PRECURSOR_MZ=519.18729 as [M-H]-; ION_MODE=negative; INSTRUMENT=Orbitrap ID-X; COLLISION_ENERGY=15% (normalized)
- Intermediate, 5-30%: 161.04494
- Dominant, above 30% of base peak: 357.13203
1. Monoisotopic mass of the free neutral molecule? 520.1945
2. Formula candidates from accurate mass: C26H32O11 (+0.2 ppm), C25H30F2N4O4S (-2.0 ppm), C25H36ClF3N2S2 (-2.9 ppm); 212 CHNOPSFCl formulas within 5 ppm
3. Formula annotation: C26H32O11
4. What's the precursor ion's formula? C26H31O11-
5. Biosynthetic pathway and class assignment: Shikimates and Phenylpropanoids; Lignans; Furofuranoid lignans
6. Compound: Symplocosin
7. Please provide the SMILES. O1CC2C(c3ccc(OC4OC(CO)C(O)C(O)C4O)c(OC)c3)OCC2C1c1ccc(O)c(OC)c1
8. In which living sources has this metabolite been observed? Cistanche tubulosa, Cistanche phelypaea and others
